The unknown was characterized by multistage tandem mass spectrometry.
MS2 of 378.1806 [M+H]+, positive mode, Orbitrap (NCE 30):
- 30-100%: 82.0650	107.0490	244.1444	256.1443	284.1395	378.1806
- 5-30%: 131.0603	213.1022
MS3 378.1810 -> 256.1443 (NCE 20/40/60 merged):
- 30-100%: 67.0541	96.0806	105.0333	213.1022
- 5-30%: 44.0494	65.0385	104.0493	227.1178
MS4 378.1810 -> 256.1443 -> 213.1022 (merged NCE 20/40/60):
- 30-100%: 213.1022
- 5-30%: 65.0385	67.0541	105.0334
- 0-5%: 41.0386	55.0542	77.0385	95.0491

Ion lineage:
C22H24N3O3+ -(C7H6O2)-> C15H18N3O+ -(C2H5N)-> C13H13N2O+
FORMULA	C22H23N3O3
SMILES	O=C(COc1ccccc1)N1CCC(Cc2nnc(-c3ccccc3)o2)CC1
NAME	2-PHENOXY-1-{4-[(5-PHENYL-1,3,4-OXADIAZOL-2-YL)METHYL]PIPERIDIN-1-YL}ETHAN-1-ONE
